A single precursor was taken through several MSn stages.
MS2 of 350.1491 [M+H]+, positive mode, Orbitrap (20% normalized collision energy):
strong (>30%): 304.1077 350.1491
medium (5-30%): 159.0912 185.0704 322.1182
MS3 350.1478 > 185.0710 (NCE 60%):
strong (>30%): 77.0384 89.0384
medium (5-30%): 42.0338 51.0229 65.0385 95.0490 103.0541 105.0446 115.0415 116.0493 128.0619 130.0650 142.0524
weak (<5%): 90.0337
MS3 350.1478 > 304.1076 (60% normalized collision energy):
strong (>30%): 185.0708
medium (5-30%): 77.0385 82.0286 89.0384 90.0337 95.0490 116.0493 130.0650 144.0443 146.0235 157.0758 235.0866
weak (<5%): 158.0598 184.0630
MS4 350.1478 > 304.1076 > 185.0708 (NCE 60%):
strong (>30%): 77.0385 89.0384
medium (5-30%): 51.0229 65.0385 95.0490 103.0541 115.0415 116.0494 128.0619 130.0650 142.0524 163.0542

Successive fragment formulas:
C20H20N3O3+ -(C9H11NO2)-> C11H9N2O+
C20H20N3O3+ -(C2H6O)-> C18H14N3O2+ -(C7H5NO)-> C11H9N2O+
1. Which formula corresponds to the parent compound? C20H19N3O3
2. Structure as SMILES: CCOC(=O)c1cccc(NC(=O)c2cc(C)nn2-c2ccccc2)c1
3. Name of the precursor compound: ETHYL 3-(3-METHYL-1-PHENYL-1H-PYRAZOLE-5-AMIDO)BENZOATE
